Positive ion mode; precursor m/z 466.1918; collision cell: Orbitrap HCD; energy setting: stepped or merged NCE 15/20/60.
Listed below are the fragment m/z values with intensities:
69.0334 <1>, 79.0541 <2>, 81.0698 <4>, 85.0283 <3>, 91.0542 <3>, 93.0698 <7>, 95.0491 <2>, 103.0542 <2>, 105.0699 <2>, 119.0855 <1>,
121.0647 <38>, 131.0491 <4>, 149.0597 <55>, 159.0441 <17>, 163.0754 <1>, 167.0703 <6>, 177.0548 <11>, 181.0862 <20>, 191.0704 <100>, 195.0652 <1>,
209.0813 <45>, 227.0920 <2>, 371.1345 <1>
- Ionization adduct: [M+NH4]+
- Formula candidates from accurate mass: C19H28O12 (-0.2 ppm), C15H28Cl2F6N4 (-3.5 ppm), C14H27F6N2O5P (+4.0 ppm); 121 CHNOPSFCl formulas within 5 ppm
- From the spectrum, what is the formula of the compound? C19H28O12
- Assigned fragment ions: 209.0813 C11H13O4+; 191.0704 C11H11O3+; 181.0862 C10H13O3+; 177.0548 C10H9O3+; 159.0441 C10H7O2+; 149.0597 C9H9O2+; 121.0647 C8H9O+; 93.0698 C7H9+
- What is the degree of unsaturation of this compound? 6
- Assign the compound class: Lipids and lipid-like molecules > Prenol lipids > Terpene glycosides
- To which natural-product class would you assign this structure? Terpenoids > Monoterpenoids > Iridoids monoterpenoids
- Output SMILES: COC(=O)C1=COC(OC2OC(CO)C(O)C(O)C2O)C2C1C(O)CC2(C)OC(C)=O
- Compound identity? 8-O-Acetyl shanzhiside methyl ester
- Reported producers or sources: Barleria lupulina, Barleria prionitis and others
